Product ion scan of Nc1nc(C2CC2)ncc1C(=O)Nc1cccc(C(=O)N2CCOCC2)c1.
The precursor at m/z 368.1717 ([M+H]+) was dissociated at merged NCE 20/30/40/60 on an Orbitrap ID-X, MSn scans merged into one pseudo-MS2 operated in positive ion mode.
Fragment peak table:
52.018 [12] C3H2N+
56.049 [15] C3H6N+
68.013 [12] C3H2NO+
80.049 [10] C5H6N+
83.060 [23]
92.049 [13] C6H6N+
95.024 [13]
107.060 [23] C6H7N2+
110.060 [9]
120.044 [24] C7H6NO+
133.063 [10] C7H7N3+
134.071 [100] C7H8N3+
162.066 [89] C8H8N3O+
214.061 [16]
281.103 [34] C15H13N4O2+
368.171 [50] C19H22N5O3+
